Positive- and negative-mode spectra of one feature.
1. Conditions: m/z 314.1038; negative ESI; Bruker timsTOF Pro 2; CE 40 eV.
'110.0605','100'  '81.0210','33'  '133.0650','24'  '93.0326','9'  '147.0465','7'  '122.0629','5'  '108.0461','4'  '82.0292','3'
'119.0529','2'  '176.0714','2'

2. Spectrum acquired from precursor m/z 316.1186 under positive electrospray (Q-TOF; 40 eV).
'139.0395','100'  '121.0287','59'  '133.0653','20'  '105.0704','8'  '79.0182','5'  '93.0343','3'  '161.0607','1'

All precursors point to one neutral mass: 315.1111 from 314.1038 as [M-H]-; 315.1113 from 316.1186 as [M+H]+.
{"formula": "C17H17NO5", "fragments": "from the [M+H]+ precursor, 139.0395 C7H7O3+; 133.0653 C9H9O+; 121.0287 C7H5O2+; 105.0704 C8H9+; 79.0182 C5H3O+", "smiles": "Cc1oc(CNC(=O)C2COc3ccccc3C2)cc1C(=O)O", "name": "5-{[(3,4-dihydro-2H-1-benzopyran-3-yl)formamido]methyl}-2-methylfuran-3-carboxylic acid"}
